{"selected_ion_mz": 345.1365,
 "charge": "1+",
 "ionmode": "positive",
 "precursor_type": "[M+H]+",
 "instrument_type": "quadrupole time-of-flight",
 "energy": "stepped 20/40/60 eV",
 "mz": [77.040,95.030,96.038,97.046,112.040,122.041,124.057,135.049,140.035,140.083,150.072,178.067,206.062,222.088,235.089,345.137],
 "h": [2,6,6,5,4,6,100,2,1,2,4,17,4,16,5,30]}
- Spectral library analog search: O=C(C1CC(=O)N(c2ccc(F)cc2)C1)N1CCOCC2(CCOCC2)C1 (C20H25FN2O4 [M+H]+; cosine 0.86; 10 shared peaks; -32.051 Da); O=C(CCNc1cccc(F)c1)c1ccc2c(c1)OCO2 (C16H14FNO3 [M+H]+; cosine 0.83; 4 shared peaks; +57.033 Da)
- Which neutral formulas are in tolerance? C10H17FN10OS (+0.2 ppm), C17H17FN4O3 (+2.2 ppm), C10H14F2N10O2 (+6.7 ppm), C14H23F3O4S (+6.7 ppm), C14H27ClFO4P (-7.9 ppm); 71 CHNOPSFCl formulas within 10 ppm
- Neutral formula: C17H17FN4O3
- Parent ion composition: C17H18FN4O3+
- Assign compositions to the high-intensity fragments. 222.088 C10H12N3O3+; 178.067 C10H9FNO+; 124.057 C7H7FN+; 122.041 C7H5FN+; 95.030 C6H4F+
- Canonical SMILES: c1(F)ccc(N2CC(C(=O)NCc3nc(C4CC4)no3)CC2=O)cc1
